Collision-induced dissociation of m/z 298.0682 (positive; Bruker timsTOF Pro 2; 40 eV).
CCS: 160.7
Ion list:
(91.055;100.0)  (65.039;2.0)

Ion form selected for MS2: [M+H]+
Neutral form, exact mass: 297.0606
Molecular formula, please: C12H15N3O2S2
Assign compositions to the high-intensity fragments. 91.055 C7H7+
Inferred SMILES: CC(C)c1nnc(NS(=O)(=O)Cc2ccccc2)s1
Compound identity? 1-phenyl-N-[5-(propan-2-yl)-1,3,4-thiadiazol-2-yl]methanesulfonamide
